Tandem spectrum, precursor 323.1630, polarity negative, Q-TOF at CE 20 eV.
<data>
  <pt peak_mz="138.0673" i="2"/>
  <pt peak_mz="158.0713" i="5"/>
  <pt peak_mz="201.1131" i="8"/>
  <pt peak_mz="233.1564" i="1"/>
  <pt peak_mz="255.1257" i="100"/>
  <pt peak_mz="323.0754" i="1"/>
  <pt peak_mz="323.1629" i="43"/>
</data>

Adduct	[M-H]-
Formula	C17H20N6O
Precursor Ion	C17H19N6O-
Fragments	255.1257 C14H15N4O-, 201.1131 C11H13N4-, 158.0713 C9H8N3-
Smiles	O=C(CCn1cccn1)N1CCN(c2nc3ccccc3[nH]2)CC1
